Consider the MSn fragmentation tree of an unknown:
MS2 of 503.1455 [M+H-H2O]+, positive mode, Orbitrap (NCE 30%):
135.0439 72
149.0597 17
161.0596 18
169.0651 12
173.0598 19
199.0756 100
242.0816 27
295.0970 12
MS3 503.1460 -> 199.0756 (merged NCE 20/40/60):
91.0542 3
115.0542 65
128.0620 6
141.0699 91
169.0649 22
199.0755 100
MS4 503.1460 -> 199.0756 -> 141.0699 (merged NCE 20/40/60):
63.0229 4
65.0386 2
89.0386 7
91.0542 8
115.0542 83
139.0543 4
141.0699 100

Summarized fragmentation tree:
C27H23N2O8+ -(C14H12N2O6)-> C13H11O2+ -(C2H2O2)-> C11H9+
Formula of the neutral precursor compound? C27H24N2O9. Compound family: Organoheterocyclic compounds > Benzodioxoles. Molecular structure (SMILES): O=C(Oc1ccc([N+](=O)[O-])cc1)N1CCC(C(O)(c2ccc3c(c2)OCO3)c2ccc3c(c2)OCO3)CC1.
